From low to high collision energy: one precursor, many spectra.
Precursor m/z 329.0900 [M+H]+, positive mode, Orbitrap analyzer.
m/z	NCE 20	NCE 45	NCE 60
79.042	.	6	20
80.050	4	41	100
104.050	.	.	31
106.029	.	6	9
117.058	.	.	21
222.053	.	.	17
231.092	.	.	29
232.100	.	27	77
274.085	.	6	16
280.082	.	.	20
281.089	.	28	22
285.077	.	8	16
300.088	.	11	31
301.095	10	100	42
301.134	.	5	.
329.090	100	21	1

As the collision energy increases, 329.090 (C18H12F3N2O+) gives way to 80.050 (C5H6N+) as the dominant ion.
Identify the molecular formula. C18H11F3N2O
Translate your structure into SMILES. O=C(C=Cc1ccc2ccc(C(F)(F)F)cc2n1)c1ccncc1
